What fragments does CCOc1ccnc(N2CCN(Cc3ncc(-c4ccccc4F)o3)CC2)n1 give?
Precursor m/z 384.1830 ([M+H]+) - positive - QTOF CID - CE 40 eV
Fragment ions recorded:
# mass/charge rel_int
121.046 674
138.067 1000
140.083 205
164.083 914
166.099 745
176.052 412
192.114 759
221.140 911
